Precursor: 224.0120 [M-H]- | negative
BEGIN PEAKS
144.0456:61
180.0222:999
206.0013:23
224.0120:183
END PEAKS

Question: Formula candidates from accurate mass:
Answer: C10H8ClNO3 (0.0 ppm), C9H8NO4P (+0.8 ppm), C8H10ClF2NS (+1.0 ppm), C6H9FNO5P (-4.3 ppm); 9 CHNOPSFCl formulas within 5 ppm
Question: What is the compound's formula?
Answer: C10H8ClNO3
Question: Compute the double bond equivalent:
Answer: 7
Question: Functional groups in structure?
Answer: carboxylic acid, lactam, benzene ring, aryl chloride
Question: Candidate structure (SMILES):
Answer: c1cc(Cl)cc2c1NC(=O)C2CC(=O)O
Question: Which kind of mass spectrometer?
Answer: Orbitrap ID-X
Question: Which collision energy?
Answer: 20% (normalized)
